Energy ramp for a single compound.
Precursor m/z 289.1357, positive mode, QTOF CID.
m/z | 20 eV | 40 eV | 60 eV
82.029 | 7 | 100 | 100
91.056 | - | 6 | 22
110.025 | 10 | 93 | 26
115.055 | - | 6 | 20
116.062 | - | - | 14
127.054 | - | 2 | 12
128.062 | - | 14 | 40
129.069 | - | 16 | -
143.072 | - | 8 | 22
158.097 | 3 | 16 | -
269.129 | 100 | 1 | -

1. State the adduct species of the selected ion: [M+H]+
2. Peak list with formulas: 269.129 C16H17N2O2+, 143.072 C10H9N+, 129.069 C10H9+, 128.062 C10H8+, 127.054 C10H7+, 116.062 C9H8+, 110.025 C5H4NO2+
3. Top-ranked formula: C16H17FN2O2
4. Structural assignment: Cc1cc(C(=O)N2CCC(F)(c3ccccc3C)C2)on1
